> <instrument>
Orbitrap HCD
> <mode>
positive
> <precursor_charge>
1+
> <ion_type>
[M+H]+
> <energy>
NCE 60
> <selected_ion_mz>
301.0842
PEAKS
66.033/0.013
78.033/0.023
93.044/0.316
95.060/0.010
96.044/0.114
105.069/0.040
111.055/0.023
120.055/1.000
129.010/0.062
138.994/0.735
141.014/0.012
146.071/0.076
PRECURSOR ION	C15H14ClN4O+
FORMULA	C15H13ClN4O
RDBE	11
GROUPS	amide; benzene ring; pyridine; aryl chloride
SMILES	CC(NC(=O)c1ccc(Cl)cc1)c1nnc2ccccn12
